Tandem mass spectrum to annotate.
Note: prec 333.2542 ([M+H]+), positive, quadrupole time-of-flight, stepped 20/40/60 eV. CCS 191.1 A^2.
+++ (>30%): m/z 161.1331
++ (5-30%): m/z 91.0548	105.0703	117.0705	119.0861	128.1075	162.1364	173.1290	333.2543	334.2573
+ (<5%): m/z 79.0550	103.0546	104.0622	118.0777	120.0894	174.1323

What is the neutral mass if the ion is [M+H]+? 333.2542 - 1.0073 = 332.2469 Da.
Candidates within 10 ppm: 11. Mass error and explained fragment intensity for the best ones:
C20H32N2O2 +1.6 ppm, 94%
C17H33FN2O3 -1.8 ppm, 15%
C13H29FN8O +6.3 ppm, 5%
C17H36N2O2S -8.5 ppm, 15%
C16H28N8 +9.7 ppm, 79%
Evidence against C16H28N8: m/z 173.1290 is matched only by C8H17N2O2+ from C20H32N2O2.
Formula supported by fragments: C20H32N2O2, +1.6 ppm, RDBE 6.
Sub-formulas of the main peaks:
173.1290 C8H17N2O2+, loss of C12H16
161.1331 C12H17+, loss of C8H16N2O2
128.1075 C7H14NO+, loss of C13H19NO
119.0861 C9H11+, loss of C11H22N2O2
117.0705 C9H9+, loss of C11H24N2O2
105.0703 C8H9+, loss of C12H24N2O2
91.0548 C7H7+, loss of C13H26N2O2; benzyl/tropylium
Structural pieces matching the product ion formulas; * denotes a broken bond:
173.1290 *NC(=O)CN(C)CC1CCOC1
161.1331 *C(C)c1ccc(CC(C)C)cc1
128.1075 *CN(C)CC1CCOC1
105.0703 *c1ccc(C(*)C)cc1
Structure: CC(C)Cc1ccc(C(C)NC(=O)CN(C)CC2CCOC2)cc1 (C20H32N2O2).
